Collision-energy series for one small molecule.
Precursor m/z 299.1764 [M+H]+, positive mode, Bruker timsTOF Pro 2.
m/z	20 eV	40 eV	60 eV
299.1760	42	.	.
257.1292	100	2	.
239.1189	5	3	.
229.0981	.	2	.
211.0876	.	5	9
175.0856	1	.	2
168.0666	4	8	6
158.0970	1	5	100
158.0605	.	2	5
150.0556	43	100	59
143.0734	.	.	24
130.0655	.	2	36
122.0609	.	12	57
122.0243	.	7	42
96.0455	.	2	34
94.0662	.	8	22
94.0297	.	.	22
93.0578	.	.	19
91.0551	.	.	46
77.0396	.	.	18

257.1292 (C15H17N2O2+) rules the low-energy spectrum, and 158.0970 (C11H12N+) rules the high-energy one.
Which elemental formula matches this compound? C18H22N2O2
Can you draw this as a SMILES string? c1cc(C)c(NC(=O)c2coc(C3CCC3)n2)c(C(C)C)c1
